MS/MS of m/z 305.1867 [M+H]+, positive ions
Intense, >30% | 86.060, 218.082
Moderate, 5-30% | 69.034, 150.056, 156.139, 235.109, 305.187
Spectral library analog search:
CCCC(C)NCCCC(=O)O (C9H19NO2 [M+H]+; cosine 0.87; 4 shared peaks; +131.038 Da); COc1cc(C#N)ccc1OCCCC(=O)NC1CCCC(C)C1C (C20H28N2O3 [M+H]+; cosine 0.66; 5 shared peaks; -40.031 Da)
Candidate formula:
C17H24N2O3
What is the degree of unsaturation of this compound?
7
Candidate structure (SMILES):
CCC(C)(C)NC(=O)CCCOc1ccc(C#N)cc1OC
Instrument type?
Bruker timsTOF Pro 2
Which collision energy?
20 eV
CCS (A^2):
180.9
